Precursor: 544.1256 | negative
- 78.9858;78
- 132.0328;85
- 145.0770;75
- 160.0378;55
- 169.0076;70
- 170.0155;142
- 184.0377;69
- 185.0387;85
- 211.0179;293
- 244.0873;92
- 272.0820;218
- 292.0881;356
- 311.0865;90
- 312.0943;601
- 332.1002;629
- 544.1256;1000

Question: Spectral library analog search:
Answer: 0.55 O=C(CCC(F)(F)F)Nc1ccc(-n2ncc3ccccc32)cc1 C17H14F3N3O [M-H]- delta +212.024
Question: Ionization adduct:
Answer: [M-H]-
Question: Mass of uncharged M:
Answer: 545.1345
Question: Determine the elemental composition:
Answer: C25H22F3N5O4S
Question: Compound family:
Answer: Pyridines and derivatives / Pyrazolylpyridines
Question: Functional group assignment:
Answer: amide; sulfone; benzene ring; pyridine; pyrazole; trifluoromethyl
Question: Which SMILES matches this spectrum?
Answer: Cc1c(-c2ccnn2C)cc(C(=O)NCc2ccc(S(C)(=O)=O)cn2)c(=O)n1-c1cccc(C(F)(F)F)c1
Question: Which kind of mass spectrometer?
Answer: Orbitrap ID-X, MSn scans merged into one pseudo-MS2
Question: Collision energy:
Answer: NCE 20/40/45/60 merged
